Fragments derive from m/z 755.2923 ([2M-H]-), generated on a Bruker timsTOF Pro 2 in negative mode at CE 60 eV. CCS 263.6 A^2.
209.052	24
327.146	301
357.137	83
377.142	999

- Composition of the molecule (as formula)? C18H20F2N4O3
- What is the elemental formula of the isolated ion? C36H39F4N8O6-
- Annotate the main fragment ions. 357.137 C18H18FN4O3-; 327.146 C17H19N4O3-
- Structural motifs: amide, benzene ring, piperidine, pyrazole
- Connectivity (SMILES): CNC(=O)C1CCCN(C(=O)c2c[nH]nc2-c2cccc(OC(F)F)c2)C1
